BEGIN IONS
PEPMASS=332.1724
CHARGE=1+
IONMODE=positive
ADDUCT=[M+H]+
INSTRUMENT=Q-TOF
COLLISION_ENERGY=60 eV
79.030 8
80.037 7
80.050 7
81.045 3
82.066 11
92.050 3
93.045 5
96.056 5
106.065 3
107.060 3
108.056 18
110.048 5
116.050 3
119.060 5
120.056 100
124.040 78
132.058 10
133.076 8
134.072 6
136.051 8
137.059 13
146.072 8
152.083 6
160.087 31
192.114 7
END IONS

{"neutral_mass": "331.1644", "precursor_ion": "C16H22N5O3+", "fragments": "160.087 C9H10N3+, 146.072 C8H8N3+, 133.076 C8H9N2+, 124.040 C6H6NO2+, 120.056 C6H6N3+, 108.056 C5H6N3+, 82.066 C5H8N+, 79.030 C4H3N2+", "formula": "C16H21N5O3", "groups": "amide; methoxy; aniline nitrogen; pyrrolidine; pyrimidine", "smiles": "CCc1ocnc1C(=O)NCC1CC(OC)CN1c1ccncn1"}
